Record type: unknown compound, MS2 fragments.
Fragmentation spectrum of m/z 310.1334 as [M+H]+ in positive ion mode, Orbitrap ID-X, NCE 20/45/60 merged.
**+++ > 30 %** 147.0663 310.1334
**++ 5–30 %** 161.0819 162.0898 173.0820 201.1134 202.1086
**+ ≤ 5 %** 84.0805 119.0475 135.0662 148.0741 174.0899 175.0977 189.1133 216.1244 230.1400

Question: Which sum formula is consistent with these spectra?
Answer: C13H19N5O2S
Question: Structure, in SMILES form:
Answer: CN(C1CCN(c2ncnc3[nH]ccc23)CC1)S(C)(=O)=O
